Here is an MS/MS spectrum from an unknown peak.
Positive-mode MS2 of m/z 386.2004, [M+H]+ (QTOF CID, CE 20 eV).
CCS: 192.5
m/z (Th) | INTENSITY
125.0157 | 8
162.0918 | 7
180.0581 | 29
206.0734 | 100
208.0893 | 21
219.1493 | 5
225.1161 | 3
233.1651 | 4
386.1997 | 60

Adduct [M+H]+ -> M = 386.2004 - 1.0073 = 385.1931 Da
Of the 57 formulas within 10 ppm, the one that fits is C22H28ClN3O (+2.7 ppm, RDBE 10).
Explained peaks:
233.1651 C14H21N2O+, loss of C8H8ClN
225.1161 C12H18ClN2+, loss of C10H11NO
219.1493 C13H19N2O+, loss of C9H10ClN
208.0893 C12H15ClN+, loss of C10H14N2O
206.0734 C12H13ClN+, loss of C10H16N2O
180.0581 C10H11ClN+, loss of C12H18N2O
162.0918 C10H12NO+, loss of C12H17ClN2
125.0157 C7H6Cl+, loss of C15H23N3O; chlorobenzyl
Which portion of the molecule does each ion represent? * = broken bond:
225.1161 *NC1CCN(Cc2ccc(Cl)cc2)CC1
208.0893 *C1CCN(Cc2ccc(Cl)cc2)CC1
206.0734 *C1CCN(Cc2ccc(Cl)cc2)CC1
162.0918 *C1CCCOC1c1ccncc1
Record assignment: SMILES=Clc1ccc(CN2CCC(NC3CCCOC3c3ccncc3)CC2)cc1; formula=C22H28ClN3O
